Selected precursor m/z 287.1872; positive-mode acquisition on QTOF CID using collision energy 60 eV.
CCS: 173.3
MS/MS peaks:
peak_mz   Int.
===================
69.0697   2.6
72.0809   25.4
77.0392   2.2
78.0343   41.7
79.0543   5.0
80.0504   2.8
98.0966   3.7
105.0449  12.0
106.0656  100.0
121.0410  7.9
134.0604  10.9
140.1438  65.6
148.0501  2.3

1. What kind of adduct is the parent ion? [M+H]+
2. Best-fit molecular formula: C16H22N4O
3. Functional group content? tertiary amine; pyridine; piperidine
4. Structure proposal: CCC1CCCN(C(C)c2nc(-c3ccncc3)no2)C1
